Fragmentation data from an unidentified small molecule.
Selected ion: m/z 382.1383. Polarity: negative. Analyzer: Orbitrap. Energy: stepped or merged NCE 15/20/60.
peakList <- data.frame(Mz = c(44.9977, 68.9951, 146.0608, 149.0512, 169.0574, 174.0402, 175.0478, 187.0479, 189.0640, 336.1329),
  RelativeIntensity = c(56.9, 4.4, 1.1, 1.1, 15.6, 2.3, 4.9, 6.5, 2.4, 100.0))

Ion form [M+HCOO]-; neutral M computed as 382.1383 - 44.9982 = 337.1401.
Mass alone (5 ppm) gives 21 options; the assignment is C17H18F3N3O, error -0.3 ppm, RDBE 9.
Sub-formulas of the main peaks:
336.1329 C17H17F3N3O-, loss of formic acid from the adduct (CH2O2)
187.0479 C8H6F3N2-, loss of C10H13NO3
175.0478 C7H6F3N2-, loss of C11H13NO3
169.0574 C8H7F2N2-, loss of C10H12FNO3
68.9951 CF3-, loss of C17H19N3O3
Annotated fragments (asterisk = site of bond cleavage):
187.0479 *Cn1nc(C(F)(F)F)cc1C1CC1
175.0478 *n1nc(C(F)(F)F)cc1C1CC1
68.9951 *C(F)(F)F
Note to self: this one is CC(NC(=O)Cn1nc(C(F)(F)F)cc1C1CC1)c1ccccc1, C17H18F3N3O.
